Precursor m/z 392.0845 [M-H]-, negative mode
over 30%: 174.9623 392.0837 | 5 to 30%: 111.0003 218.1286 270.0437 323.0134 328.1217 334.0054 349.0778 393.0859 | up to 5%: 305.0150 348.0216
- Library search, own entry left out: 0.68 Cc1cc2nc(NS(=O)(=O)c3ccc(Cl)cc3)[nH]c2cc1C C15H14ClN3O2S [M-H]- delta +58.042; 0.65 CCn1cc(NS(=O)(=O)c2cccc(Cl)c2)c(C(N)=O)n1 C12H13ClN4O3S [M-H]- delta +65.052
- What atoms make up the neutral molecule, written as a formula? C18H20ClN3O3S
- From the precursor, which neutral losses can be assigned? CHNO (isocyanic acid) to 349.0778
- What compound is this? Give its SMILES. NC(=O)c1cc(N2CCCCC2)ccc1NS(=O)(=O)c1ccc(Cl)cc1
- Instrument: Bruker timsTOF Pro 2
- CE: 40 eV
- Collision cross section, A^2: 196.1
